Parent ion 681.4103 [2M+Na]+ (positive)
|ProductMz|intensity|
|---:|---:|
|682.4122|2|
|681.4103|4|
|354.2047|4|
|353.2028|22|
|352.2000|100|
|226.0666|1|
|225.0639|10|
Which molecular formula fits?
C19H27N3O2
Determine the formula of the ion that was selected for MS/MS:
C38H54N6NaO4+
Formula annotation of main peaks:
352.2000 C19H27N3NaO2+; 225.0639 C11H10N2NaO2+
Rings/DBs:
8
Structural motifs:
lactam; urea; benzene ring
Resolved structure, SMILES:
CN(C(=O)NCC1CC(=O)Nc2ccccc21)C1CCCCCC1
Instrument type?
Bruker timsTOF Pro 2
CE:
stepped 20/40/60 eV
Collision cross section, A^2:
264.0
